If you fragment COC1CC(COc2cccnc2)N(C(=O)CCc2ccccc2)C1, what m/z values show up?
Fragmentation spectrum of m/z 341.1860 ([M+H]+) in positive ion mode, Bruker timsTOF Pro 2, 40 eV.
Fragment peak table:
strong (>30%): 246.149
medium (5-30%): 82.066 114.092 91.055 105.070
weak (<5%): 174.092
